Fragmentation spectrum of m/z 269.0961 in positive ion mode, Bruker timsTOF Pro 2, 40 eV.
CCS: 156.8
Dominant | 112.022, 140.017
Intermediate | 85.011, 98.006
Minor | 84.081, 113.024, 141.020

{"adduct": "[M+H]+", "formula": "C12H16N2O3S", "smiles": "s1cnc(CCC(=O)N2CCCC(C(=O)O)C2)c1"}
